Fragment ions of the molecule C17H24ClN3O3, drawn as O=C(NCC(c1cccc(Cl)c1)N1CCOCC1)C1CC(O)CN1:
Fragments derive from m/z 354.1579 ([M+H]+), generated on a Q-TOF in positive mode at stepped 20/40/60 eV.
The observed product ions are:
68.0497; 23 / 86.0602; 100 / 91.0542; 3 / 118.0655; 15 / 119.0730; 27 / 154.0423; 42 / 182.0373; 21 / 267.0900; 68 / 354.1586; 53
CCS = 182.7
